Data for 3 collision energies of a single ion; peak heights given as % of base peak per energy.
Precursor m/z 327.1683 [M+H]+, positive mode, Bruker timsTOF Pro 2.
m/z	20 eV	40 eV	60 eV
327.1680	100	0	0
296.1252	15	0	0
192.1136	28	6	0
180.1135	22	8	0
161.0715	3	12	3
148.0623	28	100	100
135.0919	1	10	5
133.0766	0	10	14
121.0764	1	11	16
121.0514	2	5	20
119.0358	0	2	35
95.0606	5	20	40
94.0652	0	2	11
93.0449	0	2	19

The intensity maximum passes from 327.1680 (C15H19N8O+) at low energy to 148.0623 (C6H6N5+) at high energy.
formula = C15H18N8O
smiles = CN1C(=O)CC(CNc2ncnc3[nH]ncc23)C1c1cnn(C)c1
